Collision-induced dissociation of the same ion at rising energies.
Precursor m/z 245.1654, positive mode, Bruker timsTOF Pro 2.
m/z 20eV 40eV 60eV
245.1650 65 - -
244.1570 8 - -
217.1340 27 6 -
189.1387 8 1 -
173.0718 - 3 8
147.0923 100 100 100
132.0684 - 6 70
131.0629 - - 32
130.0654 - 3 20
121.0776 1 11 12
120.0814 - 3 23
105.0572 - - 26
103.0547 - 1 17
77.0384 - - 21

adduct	[M+H]+
fragments	217.1340 C13H17N2O+, 147.0923 C9H11N2+, 132.0684 C8H8N2+, 130.0654 C9H8N+, 121.0776 C7H9N2+, 120.0814 C8H10N+, 105.0572 C7H7N+, 103.0547 C8H7+
formula	C15H20N2O
smiles	CC(C(=O)Nc1ccc2c(c1)CCCN2)C1CC1
